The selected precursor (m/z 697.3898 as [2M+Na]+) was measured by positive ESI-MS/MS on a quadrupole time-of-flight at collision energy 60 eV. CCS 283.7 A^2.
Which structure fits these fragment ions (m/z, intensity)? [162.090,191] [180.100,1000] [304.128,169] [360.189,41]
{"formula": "C17H27N3O4", "smiles": "c1(NC(=O)N2CCCCC2CCC(=O)OC(C)(C)C)cc(C)on1"}
